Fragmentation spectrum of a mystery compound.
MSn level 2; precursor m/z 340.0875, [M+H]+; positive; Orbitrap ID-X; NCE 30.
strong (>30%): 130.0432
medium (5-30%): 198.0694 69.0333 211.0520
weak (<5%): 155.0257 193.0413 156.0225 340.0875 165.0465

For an [M+H]+ ion, the uncharged species has mass 340.0875 - 1.0073 = 339.0802 Da.
Note: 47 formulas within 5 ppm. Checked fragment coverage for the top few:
C13H14FN5O3S +0.3 ppm, 100%
C14H18N3O3PS -1.3 ppm, 100%
C15H18ClN3O2S -1.8 ppm, 100%
C11H16F2N3O5P +1.9 ppm, 100%
C8H15ClFN9OS +2.8 ppm, 100%
Both C15H18ClN3O2S and C13H14FN5O3S annotate the same product ions, yet the formula is C15H18ClN3O2S (-1.8 ppm, RDBE 8).
Peak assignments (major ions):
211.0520 C11H12ClO2+, loss of C4H7N3S
198.0694 C8H12N3OS+, loss of C7H7ClO
155.0257 C8H8ClO+, loss of C7H11N3OS
130.0432 C4H8N3S+, loss of C11H11ClO2
69.0333 C4H5O+, loss of C11H14ClN3OS
Structural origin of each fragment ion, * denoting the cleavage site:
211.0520 *C(=O)CCCOc1ccc(Cl)cc1C
198.0694 *CCCC(=O)Nc1nnc(CC)s1
155.0257 *COc1ccc(Cl)cc1C
130.0432 *Nc1nnc(CC)s1
Matched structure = 4-(4-chloro-2-methylphenoxy)-N-(5-ethyl-1,3,4-thiadiazol-2-yl)butanamide, C15H18ClN3O2S, CCc1nnc(NC(=O)CCCOc2ccc(Cl)cc2C)s1
